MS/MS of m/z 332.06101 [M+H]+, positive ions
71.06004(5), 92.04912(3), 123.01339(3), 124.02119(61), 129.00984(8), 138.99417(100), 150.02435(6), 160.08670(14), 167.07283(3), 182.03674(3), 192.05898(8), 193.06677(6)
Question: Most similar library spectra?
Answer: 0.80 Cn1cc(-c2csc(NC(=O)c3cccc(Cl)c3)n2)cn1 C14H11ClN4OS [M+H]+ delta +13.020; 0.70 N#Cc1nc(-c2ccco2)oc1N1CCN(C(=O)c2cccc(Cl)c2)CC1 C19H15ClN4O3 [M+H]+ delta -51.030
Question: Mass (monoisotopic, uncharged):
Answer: 331.0546
Question: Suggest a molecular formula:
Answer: C16H14ClN3OS
Question: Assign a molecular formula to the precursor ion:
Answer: C16H15ClN3OS+
Question: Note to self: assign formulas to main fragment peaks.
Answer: 193.06677 C9H11N3S+, 192.05898 C9H10N3S+, 182.03674 C9H9ClNO+, 150.02435 C7H6N2S+, 138.99417 C7H4ClO+, 124.02119 C6H6NS+, 92.04912 C6H6N+, 71.06004 C3H7N2+
Question: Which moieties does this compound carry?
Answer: amide; thioether; benzene ring; pyridine; aryl chloride
Question: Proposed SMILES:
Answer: O=C(c1cccc(Cl)c1)N1CCN=C1SCc1cccnc1
Question: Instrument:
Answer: Orbitrap ID-X
Question: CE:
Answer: NCE 60%
